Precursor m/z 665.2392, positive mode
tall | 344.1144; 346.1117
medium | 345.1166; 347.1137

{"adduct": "[2M+Na]+", "neutral_mass": "321.1244", "formula": "C16H20ClN3O2", "instrument": "Bruker timsTOF Pro 2", "collision_energy": "20 eV", "ccs": "234.8"}
